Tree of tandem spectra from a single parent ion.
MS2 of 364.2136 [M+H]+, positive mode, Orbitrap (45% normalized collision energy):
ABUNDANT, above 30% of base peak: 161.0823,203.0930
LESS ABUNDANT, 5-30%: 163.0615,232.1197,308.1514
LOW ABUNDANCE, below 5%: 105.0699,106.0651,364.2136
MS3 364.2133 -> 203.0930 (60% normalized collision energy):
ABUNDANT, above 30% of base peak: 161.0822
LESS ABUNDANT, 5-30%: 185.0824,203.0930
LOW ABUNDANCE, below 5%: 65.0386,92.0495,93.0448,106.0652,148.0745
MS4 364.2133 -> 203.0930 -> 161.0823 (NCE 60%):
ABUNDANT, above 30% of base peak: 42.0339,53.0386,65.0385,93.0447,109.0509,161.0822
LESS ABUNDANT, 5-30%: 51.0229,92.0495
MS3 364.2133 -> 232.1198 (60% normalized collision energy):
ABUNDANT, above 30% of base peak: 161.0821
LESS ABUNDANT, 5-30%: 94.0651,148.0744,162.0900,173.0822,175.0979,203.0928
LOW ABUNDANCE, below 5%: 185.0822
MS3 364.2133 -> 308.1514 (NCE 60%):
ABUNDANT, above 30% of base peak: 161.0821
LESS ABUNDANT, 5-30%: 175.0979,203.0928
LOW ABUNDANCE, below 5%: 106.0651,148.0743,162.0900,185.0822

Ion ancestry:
C21H26N5O+ -(C11H15N)-> C10H11N4O+ -(C2H2O)-> C8H9N4+
C21H26N5O+ -(C10H12)-> C11H14N5O+
C21H26N5O+ -(C4H8)-> C17H18N5O+
- MolecularFormula: C21H25N5O
- Resolved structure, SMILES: Cc1nc2ncnn2c(C)c1CCC(=O)N1CC(C)(C)C1c1ccccc1
